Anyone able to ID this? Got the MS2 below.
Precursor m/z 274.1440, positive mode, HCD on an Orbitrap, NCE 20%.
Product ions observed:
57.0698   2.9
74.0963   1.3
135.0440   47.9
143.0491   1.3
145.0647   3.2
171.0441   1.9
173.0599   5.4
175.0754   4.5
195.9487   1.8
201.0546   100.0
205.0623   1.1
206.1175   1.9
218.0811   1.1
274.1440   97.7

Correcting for [M+H]+, the parent compound comes out at 274.1440 - 1.0073 = 273.1367 Da.
Filtering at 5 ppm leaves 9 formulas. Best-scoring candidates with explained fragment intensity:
C8H21ClFN5O2 -0.2 ppm, 65%
C7H21FN5O3P +0.4 ppm, 98%
C16H19NO3 +0.8 ppm, 98%
C14H21F2NS +1.6 ppm, 60%
Equal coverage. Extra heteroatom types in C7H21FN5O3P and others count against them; C16H19NO3 stands (+0.8 ppm, RDBE 8).
Fragment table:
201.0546 C12H9O3+, loss of C4H11N
175.0754 C11H11O2+, loss of C5H9NO
173.0599 C11H9O2+, loss of C5H11NO
145.0647 C10H9O+, loss of C6H11NO2
135.0440 C8H7O2+, loss of C8H13NO
Which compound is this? Piperlonguminine, C16H19NO3, SMILES CC(C)CNC(=O)C=CC=Cc1ccc2c(c1)OCO2.
Biosynthetic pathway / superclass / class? Shikimates and Phenylpropanoids; Phenylpropanoids (C6-C3)
